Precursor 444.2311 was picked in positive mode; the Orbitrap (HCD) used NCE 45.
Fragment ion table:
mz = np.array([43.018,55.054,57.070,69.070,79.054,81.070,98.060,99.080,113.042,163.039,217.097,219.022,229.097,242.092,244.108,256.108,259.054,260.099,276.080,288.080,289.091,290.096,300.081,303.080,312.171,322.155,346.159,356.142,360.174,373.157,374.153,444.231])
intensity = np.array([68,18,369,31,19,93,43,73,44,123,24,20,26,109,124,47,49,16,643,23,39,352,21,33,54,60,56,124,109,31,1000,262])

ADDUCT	[M+H]+
FORMULA	C24H33N3O3S
SMILES	CCCCCn1c(SCC(=O)C(C)(C)C)nc2cc(C(=O)N3CCCC3)ccc2c1=O
